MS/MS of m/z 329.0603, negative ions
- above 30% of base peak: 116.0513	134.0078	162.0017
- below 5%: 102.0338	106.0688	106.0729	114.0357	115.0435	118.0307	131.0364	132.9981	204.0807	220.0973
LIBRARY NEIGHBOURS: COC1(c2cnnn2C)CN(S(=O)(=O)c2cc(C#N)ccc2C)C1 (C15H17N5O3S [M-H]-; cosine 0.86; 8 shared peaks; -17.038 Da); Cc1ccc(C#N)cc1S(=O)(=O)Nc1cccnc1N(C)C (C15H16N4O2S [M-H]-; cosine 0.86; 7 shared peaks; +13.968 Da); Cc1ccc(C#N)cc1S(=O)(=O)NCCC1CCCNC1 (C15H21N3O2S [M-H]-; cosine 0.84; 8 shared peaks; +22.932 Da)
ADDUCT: [M-H]-
CANDIDATE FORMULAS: C16H14N2O4S (+0.4 ppm), C14H16F2N2OS2 (+1.1 ppm), C7H14F4N2O8 (-3.2 ppm), C22H9F3 (+5.9 ppm), C16H15ClN4S (-9.1 ppm); 94 CHNOPSFCl formulas within 10 ppm
FORMULA: C16H14N2O4S
FRAGMENTS: 162.0017 C8H4NOS-, 134.0078 C7H4NS-, 116.0513 C8H6N-
SMILES: Cc1ccc(C#N)cc1S(=O)(=O)Nc1cccc(CC(=O)O)c1
NAME: 2-[3-(5-cyano-2-methylbenzenesulfonamido)phenyl]acetic acid
INSTRUMENT: Bruker timsTOF Pro 2
COLLISION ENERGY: 60 eV
CCS: 172.7
